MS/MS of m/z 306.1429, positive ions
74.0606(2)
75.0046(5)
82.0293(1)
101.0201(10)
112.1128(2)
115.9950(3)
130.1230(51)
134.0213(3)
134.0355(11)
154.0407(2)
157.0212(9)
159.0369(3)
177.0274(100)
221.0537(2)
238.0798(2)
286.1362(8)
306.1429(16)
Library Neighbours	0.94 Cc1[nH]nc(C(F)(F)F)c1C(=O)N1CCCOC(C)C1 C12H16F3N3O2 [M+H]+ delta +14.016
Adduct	[M+H]+
Candidate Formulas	C13H18F3N3O2 (+1.7 ppm), C11H15N9O2 (+2.5 ppm), C10H20ClN7O2 (-3.5 ppm), C12H23ClF3NO2 (-4.3 ppm); 25 CHNOPSFCl formulas within 10 ppm
Formula	C13H18F3N3O2
Smiles	CCCC1CN(C(=O)c2c(C(F)(F)F)n[nH]c2C)CCO1
Instrument	Bruker timsTOF Pro 2
Collision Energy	stepped 20/40/60 eV
